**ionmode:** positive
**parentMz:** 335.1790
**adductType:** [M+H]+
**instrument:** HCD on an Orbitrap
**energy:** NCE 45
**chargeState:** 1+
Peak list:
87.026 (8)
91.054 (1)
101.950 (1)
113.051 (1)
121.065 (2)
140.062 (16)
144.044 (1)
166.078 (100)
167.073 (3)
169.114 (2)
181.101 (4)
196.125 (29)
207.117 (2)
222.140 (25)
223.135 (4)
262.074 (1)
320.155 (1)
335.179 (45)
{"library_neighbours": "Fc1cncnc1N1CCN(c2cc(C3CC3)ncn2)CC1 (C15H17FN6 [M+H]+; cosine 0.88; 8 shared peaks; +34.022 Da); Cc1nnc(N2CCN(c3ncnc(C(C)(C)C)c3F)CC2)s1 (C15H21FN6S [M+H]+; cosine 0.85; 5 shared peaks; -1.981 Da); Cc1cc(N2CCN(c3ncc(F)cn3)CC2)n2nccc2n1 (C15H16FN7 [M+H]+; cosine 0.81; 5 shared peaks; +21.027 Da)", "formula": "C16H20F2N6", "smiles": "CC(C)(C)c1ncnc(N2CCN(c3ncncc3F)CC2)c1F", "name": "4-Tert-butyl-5-fluoro-6-[4-(5-fluoropyrimidin-4-yl)piperazin-1-yl]pyrimidine"}
